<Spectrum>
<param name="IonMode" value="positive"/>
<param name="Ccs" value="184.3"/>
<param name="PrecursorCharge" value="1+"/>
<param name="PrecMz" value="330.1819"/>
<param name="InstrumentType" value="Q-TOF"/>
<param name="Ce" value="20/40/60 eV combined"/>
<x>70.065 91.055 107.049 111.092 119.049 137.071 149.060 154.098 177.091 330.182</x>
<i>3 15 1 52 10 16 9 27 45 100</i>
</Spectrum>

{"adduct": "[M+H]+", "formula": "C18H23N3O3", "rdbe": "9", "name": "N-[1-(3,4-dihydro-2H-1,5-benzodioxepin-7-yl)ethyl]-1,3,5-trimethyl-1H-pyrazole-4-carboxamide", "smiles": "Cc1nn(C)c(C)c1C(=O)NC(C)c1ccc2c(c1)OCCCO2"}
